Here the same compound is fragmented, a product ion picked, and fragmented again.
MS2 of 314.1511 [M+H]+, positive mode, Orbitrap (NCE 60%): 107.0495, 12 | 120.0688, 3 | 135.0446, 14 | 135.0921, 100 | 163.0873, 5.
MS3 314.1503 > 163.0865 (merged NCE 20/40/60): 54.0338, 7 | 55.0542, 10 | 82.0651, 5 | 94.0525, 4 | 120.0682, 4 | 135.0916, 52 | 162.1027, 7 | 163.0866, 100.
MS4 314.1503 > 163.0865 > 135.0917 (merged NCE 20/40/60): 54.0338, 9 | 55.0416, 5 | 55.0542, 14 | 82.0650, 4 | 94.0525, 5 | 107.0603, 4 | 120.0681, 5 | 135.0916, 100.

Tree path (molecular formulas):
C17H20N3O3+ -(C8H9NO2)-> C9H11N2O+ -(CO)-> C8H11N2+
Formula: C17H19N3O3
Smiles: O=C(Cc1cn2c(n1)CCCC2)NCc1ccc(C(=O)O)cc1
Name: 4-[(2-{5H,6H,7H,8H-imidazo[1,2-a]pyridin-2-yl}acetamido)methyl]benzoic acid
